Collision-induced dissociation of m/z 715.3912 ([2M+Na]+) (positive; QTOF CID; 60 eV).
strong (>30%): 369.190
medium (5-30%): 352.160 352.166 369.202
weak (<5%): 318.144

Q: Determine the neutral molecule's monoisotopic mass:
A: 346.2005
Q: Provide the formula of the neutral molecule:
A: C18H26N4O3
